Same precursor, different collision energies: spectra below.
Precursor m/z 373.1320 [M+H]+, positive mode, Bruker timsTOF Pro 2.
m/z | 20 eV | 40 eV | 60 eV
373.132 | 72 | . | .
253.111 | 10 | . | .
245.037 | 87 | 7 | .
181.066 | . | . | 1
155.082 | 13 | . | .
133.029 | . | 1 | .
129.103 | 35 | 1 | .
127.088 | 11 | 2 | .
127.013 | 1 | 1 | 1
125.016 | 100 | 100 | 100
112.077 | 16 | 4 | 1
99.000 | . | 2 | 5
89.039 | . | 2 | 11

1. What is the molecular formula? C20H21ClN2O3
2. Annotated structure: NC(=O)C1CCN(C(=O)c2ccccc2OCc2ccccc2Cl)CC1
